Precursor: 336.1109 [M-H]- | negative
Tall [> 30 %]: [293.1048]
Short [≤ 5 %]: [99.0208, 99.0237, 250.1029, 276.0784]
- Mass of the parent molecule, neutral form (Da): 337.1175
- Formula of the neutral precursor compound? C17H15N5O3
- Canonical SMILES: NC(=O)C(NC(=O)c1ccc(-n2cnc3ccccc32)cc1)C(N)=O
- MS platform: Bruker timsTOF Pro 2
- Energy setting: 20 eV
- Collision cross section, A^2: 186.7
